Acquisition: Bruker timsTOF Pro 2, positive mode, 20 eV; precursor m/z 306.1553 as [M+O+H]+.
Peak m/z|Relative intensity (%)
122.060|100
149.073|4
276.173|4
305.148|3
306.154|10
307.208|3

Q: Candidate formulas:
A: C13H23NO6 (+2.0 ppm), C14H19N5O2 (-2.6 ppm), C12H18F3N5 (+5.8 ppm), C14H24FNO2S (+6.7 ppm), C12H24N3O3P (-8.4 ppm); 12 CHNOPSFCl formulas within 10 ppm
Q: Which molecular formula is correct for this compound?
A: C14H19N5O2
Q: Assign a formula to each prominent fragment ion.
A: 122.060 C7H8NO+
Q: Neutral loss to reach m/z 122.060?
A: C7H12N4O2
Q: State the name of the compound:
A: 4-[(6-methoxypyridin-3-yl)methyl]-2-(4-methyl-4H-1,2,4-triazol-3-yl)morpholine
Q: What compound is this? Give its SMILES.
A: n1cn(C)c(C2CN(Cc3ccc(OC)nc3)CCO2)n1
